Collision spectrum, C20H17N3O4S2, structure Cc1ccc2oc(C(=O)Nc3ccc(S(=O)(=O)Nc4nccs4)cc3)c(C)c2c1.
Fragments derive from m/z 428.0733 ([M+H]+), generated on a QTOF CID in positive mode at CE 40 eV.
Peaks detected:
264.102:1.00
173.060:0.57
236.108:0.09
249.078:0.04
248.070:0.03
221.083:0.02
Ion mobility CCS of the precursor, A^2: 213.0
